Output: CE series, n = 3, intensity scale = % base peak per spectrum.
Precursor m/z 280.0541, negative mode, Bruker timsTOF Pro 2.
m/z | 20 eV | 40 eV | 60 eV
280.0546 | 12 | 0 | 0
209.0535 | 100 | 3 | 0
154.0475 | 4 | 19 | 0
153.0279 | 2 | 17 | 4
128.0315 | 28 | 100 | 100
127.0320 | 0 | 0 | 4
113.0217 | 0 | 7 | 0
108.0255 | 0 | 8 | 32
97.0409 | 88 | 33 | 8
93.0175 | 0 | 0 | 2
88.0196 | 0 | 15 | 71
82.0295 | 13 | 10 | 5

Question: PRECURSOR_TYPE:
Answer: [M-H]-
Question: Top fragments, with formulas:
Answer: 153.0279 C7H3F2N2-, 128.0315 C6H4F2N-, 108.0255 C6H3FN-, 97.0409 C4H5N2O-, 88.0196 C6H2N-, 82.0295 C4H4NO-
Question: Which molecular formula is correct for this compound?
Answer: C12H9F2N3O3
Question: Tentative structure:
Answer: Cc1cc(NC(=O)C(=O)Nc2ccc(F)c(F)c2)no1
